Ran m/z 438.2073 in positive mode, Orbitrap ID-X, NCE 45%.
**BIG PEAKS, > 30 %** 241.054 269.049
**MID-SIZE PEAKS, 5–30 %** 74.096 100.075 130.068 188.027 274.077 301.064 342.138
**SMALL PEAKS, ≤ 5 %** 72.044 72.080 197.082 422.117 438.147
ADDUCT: [M+H]+
NEUTRAL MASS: 437.1998
PRECURSOR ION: C22H28N7OS+
FORMULA: C22H27N7OS
SMILES: CCN(CC)C(=O)CSc1nc2ccccc2c2nc(CCn3nc(C)cc3C)nn12
